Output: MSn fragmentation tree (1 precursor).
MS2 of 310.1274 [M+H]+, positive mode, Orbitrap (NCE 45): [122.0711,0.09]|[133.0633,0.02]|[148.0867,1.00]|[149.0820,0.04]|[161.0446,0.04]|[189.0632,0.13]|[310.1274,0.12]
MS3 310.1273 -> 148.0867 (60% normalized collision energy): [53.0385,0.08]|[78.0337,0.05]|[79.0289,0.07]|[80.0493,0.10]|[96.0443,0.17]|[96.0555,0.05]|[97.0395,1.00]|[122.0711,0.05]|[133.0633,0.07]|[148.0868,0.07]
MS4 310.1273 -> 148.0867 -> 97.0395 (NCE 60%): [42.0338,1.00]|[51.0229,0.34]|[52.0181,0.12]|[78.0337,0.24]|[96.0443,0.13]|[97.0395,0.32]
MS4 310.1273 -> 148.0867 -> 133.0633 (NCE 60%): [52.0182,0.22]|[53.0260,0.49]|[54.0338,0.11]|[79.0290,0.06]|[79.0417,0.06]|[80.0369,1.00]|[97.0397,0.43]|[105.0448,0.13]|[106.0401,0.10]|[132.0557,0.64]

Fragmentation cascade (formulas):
C14H15F3N5+ -(C6H5F3N2)-> C8H10N3+ -(CH3)-> C7H7N3+
Molecular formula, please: C14H14F3N5
What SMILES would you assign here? c1cnc(C(F)(F)F)cc1N1CCN(c2ncccn2)CC1
